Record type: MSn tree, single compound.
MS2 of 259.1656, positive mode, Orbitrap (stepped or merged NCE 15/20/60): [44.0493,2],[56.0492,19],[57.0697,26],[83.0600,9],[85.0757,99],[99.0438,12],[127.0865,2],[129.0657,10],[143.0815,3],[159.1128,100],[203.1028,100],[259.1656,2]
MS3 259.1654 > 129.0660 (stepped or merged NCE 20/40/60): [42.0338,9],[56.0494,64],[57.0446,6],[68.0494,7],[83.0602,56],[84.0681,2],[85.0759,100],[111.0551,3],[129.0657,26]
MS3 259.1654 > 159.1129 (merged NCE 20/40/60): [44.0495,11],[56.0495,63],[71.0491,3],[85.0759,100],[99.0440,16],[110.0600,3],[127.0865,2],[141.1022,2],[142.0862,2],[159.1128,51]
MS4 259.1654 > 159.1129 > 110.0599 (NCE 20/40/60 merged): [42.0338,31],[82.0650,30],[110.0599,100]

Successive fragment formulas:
C12H23N2O4+ -(C7H14O2)-> C5H9N2O2+
C12H23N2O4+ -(C5H8O2)-> C7H15N2O2+ -(CH7NO)-> C6H8NO+
- Adduct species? [M+H]+
- Neutral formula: C12H22N2O4
- Give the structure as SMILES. COC(=O)CC1CN(C(=O)OC(C)(C)C)CCN1
